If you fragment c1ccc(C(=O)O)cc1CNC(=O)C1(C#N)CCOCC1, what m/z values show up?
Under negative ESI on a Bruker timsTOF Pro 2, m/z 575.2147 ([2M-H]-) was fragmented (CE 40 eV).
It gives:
176.0355	100	C9H6NO3-
287.1034	71	C15H15N2O4-
110.0614	11	C6H8NO-
132.0455	7	C8H6NO-
243.1136	6	C14H15N2O2-
